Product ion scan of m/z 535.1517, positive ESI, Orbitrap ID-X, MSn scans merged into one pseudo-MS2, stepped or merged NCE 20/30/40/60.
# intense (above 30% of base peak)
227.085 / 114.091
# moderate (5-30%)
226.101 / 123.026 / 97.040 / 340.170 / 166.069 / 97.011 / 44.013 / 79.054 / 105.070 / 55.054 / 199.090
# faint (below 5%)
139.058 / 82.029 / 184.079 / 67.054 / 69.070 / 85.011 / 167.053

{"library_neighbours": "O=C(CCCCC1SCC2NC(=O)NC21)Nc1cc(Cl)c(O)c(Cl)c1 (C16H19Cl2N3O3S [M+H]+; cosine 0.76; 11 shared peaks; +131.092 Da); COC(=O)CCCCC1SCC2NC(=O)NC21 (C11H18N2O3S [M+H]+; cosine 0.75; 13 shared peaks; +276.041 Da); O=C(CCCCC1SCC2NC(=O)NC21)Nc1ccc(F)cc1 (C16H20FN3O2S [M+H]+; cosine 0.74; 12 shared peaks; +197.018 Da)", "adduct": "[M+H]+", "formula": "C20H30N4O9S2", "smiles": "O=C(CCCCC1SCC2NC(=O)NC21)NCCCCCC(=O)ON1C(=O)CC(S(=O)(=O)O)C1=O", "name": "Sulfo-nhs-LC-biotin"}
